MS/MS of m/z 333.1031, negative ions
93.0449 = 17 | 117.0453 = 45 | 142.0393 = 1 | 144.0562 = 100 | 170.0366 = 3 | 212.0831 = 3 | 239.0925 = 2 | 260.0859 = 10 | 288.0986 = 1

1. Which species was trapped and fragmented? [M+HCOO]-
2. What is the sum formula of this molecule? C14H16N4OS
3. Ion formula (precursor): C15H17N4O3S-
4. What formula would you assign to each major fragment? 260.0859 C13H14N3OS-, 212.0831 C12H10N3O-, 144.0562 C8H6N3-
5. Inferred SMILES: CSC1(CNC(=O)c2cnn(-c3cccnc3)c2)CC1
6. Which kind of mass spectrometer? Bruker timsTOF Pro 2
7. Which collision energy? 40 eV
8. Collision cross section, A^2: 177.7
